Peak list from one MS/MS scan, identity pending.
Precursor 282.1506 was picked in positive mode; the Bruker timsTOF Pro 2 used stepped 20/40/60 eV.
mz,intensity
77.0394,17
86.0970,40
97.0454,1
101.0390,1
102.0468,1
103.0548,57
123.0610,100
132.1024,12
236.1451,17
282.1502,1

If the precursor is [M+H]+, then M = 282.1506 - 1.0073 = 281.1433 Da.
Even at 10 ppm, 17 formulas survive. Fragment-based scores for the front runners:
C12H21F2NO4 -1.9 ppm, 76%
C15H20FNO3 +2.1 ppm, 100%
C18H19NO2 +6.2 ppm, 59%
C13H17F2N5 -6.7 ppm, 95%
C8H17F2N7O2 +7.6 ppm, 76%
Result: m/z 132.1024 explained (C6H14NO2+, C15H20FNO3); not explained (C13H17F2N5).
Record: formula C15H20FNO3; mass accuracy +2.1 ppm; RDBE 6; chosen by fragment support.
Observed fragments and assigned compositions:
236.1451 C14H19FNO+, loss of formic acid (or H2O + CO) (CH2O2)
132.1024 C6H14NO2+, loss of C9H7FO
123.0610 C8H8F+, loss of C7H13NO3
103.0548 C8H7+, loss of C7H14FNO3
86.0970 C5H12N+, loss of C10H9FO3; leucine/isoleucine immonium
Substructures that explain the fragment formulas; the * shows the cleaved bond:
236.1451 *C(NC(=O)C(C)c1ccccc1F)C(C)CC
132.1024 *NC(C(=O)O)C(C)CC
123.0610 *C(C)c1ccccc1F
103.0548 *c1ccccc1C(*)C
Formula C15H20FNO3 - structure C(=O)(NC(C(=O)O)C(C)CC)C(C)c1ccccc1F.
